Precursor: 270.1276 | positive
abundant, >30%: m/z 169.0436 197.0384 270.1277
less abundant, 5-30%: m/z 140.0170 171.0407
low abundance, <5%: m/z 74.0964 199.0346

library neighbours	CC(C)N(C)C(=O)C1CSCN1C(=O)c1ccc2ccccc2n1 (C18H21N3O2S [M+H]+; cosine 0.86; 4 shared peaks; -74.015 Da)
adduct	[M+H]+
formula	C12H19N3O2S
fragments	197.0384 C8H9N2O2S+; 169.0436 C7H9N2OS+; 140.0170 C6H6NOS+
groups	amide, thiazole
smiles	Cc1nc(C)c(C(=O)NCC(=O)NC(C)(C)C)s1
instrument	Bruker timsTOF Pro 2
collision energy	20 eV
ccs	172.4
